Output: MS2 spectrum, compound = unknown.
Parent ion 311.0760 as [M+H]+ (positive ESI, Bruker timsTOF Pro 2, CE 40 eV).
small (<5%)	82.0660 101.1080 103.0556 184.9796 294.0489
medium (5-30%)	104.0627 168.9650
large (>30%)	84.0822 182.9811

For [M+H]+ the neutral molecule weighs 311.0760 - 1.0073 = 310.0687.
Elemental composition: C14H19BrN2O, +2.1 ppm, RDBE 6.
Observed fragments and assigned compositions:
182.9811 C8H8Br+, loss of C6H12N2O
168.9650 C7H6Br+, loss of C7H14N2O
104.0627 C8H8+, loss of C6H12BrN2O
103.0556 C8H7+, loss of C6H13BrN2O
84.0822 C5H10N+, loss of C9H10BrNO; tetrahydropyridinium (piperidine type)
These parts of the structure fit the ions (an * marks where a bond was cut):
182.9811 *CCc1ccccc1Br
168.9650 *Cc1ccccc1Br
104.0627 *CCc1ccccc1*
103.0556 *CCc1ccccc1*
Taken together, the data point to 1-(3-aminopiperidin-1-yl)-3-(2-bromophenyl)propan-1-one (C14H19BrN2O; c1ccc(CCC(=O)N2CCCC(N)C2)c(Br)c1).
